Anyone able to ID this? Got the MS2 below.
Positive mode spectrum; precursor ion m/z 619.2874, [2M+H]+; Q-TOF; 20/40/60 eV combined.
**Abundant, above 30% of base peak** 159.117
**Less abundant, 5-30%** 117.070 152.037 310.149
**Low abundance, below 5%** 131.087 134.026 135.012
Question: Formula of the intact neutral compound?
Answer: C16H23NO3S
Question: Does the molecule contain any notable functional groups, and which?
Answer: amide, alcohol, benzene ring
Question: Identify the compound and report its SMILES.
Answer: CC(NC(=O)CS(=O)CCO)c1ccc2c(c1)CCCC2
